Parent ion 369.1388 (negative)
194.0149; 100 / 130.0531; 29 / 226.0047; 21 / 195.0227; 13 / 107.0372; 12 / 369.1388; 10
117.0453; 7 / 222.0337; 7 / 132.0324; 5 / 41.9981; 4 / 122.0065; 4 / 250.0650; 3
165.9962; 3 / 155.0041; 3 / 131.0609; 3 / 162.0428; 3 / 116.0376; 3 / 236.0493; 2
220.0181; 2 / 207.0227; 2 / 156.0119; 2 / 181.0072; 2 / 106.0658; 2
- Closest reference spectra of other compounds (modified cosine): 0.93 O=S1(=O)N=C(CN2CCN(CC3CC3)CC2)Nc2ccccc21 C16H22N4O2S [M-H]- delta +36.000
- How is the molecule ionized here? [M-H]-
- Which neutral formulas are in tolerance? C19H22N4O2S (-0.7 ppm), C11H24ClFN8OS (-1.5 ppm), C21H23ClN2O2 (+3.4 ppm), C12H24F5N2O3P (+4.3 ppm); 42 CHNOPSFCl formulas within 5 ppm
- From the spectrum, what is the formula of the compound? C19H22N4O2S
- Exercise: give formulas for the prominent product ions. 195.0227 C8H7N2O2S-, 194.0149 C8H6N2O2S-, 130.0531 C8H6N2-
- Annotated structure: Cc1ccccc1N1CCN(CC2=NS(=O)(=O)c3ccccc3N2)CC1
- Instrument: Orbitrap ID-X
- Which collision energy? NCE 60%
